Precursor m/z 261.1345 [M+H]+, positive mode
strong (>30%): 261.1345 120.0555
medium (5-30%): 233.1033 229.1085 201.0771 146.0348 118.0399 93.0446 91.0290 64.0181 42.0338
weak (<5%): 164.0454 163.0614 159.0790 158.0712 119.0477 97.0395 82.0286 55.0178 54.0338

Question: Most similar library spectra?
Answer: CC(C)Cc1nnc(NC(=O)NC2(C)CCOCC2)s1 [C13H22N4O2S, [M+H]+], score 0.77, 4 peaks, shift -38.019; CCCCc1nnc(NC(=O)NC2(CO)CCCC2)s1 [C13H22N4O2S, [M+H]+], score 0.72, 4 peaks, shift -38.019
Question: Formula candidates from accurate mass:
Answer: C13H16N4O2 (-0.4 ppm), C8H17ClN8 (+2.9 ppm), C10H17FN4O3 (-4.8 ppm); 8 CHNOPSFCl formulas within 5 ppm
Question: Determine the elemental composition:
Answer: C13H16N4O2
Question: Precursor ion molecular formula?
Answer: C13H17N4O2+
Question: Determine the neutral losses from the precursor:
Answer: CH4O (methanol) to 229.1085
Question: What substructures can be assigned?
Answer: amide, methoxy, imidazole
Question: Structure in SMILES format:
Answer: COC1(CNC(=O)c2cnc3cccnn23)CCC1
Question: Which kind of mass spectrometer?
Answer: Orbitrap ID-X, MSn scans merged into one pseudo-MS2
Question: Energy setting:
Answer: merged NCE 20/40/45/60
